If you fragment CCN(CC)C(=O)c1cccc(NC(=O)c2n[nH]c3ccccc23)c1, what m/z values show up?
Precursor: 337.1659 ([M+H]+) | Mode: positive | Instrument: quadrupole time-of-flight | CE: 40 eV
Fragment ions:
92.050 5
100.076 4
117.045 5
120.045 37
145.040 100
193.134 23
236.083 11
264.077 6
CCS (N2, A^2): 186.0
